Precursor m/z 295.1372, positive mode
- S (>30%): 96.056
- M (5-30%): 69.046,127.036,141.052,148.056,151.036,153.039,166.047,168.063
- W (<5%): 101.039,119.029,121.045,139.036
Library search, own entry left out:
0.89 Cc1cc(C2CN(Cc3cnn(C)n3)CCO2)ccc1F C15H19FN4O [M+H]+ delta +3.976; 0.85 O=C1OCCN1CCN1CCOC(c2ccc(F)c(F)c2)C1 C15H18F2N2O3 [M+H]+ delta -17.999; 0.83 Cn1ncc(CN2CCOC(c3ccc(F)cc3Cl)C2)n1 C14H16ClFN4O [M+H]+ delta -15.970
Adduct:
[M+H]+
Uncharged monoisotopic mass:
294.1292
Formula:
C14H16F2N4O
2D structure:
Cn1ncc(CN2CCOC(c3ccc(F)cc3F)C2)n1
MS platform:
Bruker timsTOF Pro 2
Which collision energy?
60 eV
Collision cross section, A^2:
165.7
